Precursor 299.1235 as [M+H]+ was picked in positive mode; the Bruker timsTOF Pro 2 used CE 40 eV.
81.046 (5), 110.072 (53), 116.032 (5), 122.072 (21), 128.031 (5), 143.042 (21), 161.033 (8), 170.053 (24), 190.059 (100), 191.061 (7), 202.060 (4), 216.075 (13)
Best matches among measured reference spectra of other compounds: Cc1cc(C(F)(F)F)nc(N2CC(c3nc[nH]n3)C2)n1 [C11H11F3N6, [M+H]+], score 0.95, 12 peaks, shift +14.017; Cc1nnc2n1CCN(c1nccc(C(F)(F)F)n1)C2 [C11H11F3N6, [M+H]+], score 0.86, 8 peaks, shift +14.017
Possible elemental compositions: C16H23ClOS (+1.4 ppm), C12H13F3N6 (+2.8 ppm), C9H14N8O4 (+8.1 ppm); 39 CHNOPSFCl formulas within 10 ppm
Q: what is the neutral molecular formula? C12H13F3N6
Assign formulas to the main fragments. 190.059 C7H7F3N3+; 170.053 C7H6F2N3+; 110.072 C5H8N3+
SMILES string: [nH]1nc(C2CN(c3nc(C)cc(C(F)(F)F)n3)C2)nc1C
